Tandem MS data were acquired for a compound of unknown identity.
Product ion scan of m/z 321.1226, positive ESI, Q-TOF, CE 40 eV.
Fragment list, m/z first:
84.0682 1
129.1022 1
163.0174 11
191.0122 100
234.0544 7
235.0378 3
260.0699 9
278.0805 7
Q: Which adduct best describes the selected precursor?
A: [M+H]+
Q: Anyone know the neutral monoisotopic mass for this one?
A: 320.1148
Q: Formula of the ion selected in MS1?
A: C14H17F4N2O2+
Q: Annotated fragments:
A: 278.0805 C12H12F4NO2+; 260.0699 C12H10F4NO+; 234.0544 C10H8F4NO+
Q: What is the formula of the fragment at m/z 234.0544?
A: C10H8F4NO+
Q: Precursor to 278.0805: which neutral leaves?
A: C2H5N
Q: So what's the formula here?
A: C14H16F4N2O2
Q: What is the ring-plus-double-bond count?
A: 6
Q: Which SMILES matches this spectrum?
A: O=C(c1ccc(F)c(C(F)(F)F)c1)N1CCN(CCO)CC1
